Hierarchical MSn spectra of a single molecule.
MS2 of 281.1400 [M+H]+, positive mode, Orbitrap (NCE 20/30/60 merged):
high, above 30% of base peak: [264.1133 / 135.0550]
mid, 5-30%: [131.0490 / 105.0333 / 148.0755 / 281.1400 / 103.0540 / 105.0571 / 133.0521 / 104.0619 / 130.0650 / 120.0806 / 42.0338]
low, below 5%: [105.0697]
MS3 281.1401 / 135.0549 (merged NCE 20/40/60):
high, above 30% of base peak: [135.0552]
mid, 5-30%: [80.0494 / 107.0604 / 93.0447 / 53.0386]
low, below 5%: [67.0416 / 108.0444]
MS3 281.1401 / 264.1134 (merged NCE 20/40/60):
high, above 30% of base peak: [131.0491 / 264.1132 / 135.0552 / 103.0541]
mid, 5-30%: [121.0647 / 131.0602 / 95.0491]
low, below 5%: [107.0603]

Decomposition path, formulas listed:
C16H17N4O+, minus H3N gives C16H14N3O+
Molecular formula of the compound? C16H16N4O
Enter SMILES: CC(N)c1ccc(C(=O)Nc2ccnc3[nH]ccc23)cc1
